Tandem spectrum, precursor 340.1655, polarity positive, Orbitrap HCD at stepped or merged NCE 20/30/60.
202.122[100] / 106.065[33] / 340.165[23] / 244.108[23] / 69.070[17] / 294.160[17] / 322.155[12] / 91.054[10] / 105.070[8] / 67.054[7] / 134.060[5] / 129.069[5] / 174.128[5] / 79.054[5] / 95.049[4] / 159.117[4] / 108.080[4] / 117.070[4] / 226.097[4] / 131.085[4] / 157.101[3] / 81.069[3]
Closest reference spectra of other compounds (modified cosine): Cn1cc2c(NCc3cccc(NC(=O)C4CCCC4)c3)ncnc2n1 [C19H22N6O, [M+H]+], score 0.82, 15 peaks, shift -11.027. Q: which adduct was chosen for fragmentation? [M+H]+. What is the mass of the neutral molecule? 339.1583. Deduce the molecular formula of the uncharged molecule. C19H21N3O3. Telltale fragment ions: 91.054 = benzyl/tropylium. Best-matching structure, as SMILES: O=C(O)c1cccc(NCc2cccc(NC(=O)C3CCCC3)c2)n1.
